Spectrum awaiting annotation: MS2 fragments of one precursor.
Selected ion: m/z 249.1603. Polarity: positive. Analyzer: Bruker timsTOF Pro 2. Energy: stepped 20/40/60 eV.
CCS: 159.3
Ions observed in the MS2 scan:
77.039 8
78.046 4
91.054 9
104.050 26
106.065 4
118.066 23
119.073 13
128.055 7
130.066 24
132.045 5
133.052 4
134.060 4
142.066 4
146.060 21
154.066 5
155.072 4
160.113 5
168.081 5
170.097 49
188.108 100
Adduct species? [M+H]+
Main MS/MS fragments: 188.108 C12H14NO+; 170.097 C12H12N+; 104.050 C7H6N+
Best-fit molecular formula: C14H20N2O2
How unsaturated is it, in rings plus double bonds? 6
Groups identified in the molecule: amide; alcohol; aniline nitrogen; benzene ring
Proposed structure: C(CO)NC(=O)c1ccccc1NCCCC=C
